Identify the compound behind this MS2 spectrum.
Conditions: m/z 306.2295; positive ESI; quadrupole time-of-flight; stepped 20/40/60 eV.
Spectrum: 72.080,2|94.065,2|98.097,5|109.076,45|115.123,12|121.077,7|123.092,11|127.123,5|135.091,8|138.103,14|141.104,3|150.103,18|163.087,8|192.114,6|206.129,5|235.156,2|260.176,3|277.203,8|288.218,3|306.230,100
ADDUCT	[M+H]+
NEUTRAL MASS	305.2216
PRECURSOR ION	C16H28N5O+
FORMULA	C16H27N5O
GROUPS	amide, secondary amine, piperazine, pyrrolidine, pyrazole
SMILES	Cc1c(C2CNCC2C(=O)N2CCNC(C)(C)C2)cnn1C
